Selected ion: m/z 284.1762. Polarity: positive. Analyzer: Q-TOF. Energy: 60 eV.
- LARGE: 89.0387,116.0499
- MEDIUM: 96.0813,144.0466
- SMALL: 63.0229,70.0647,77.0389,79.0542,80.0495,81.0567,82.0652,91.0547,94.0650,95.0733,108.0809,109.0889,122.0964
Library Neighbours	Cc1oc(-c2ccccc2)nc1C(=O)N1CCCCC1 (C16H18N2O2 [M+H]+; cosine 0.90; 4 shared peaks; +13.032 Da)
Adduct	[M+H]+
Formula	C17H21N3O
Precursor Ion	C17H22N3O+
Fragments	144.0466 C9H6NO+, 116.0499 C8H6N+, 96.0813 C6H10N+, 94.0650 C6H8N+, 89.0387 C7H5+
Smiles	c1c(CC#N)cccc1C(=O)N1CCC2CCN(C)CC21
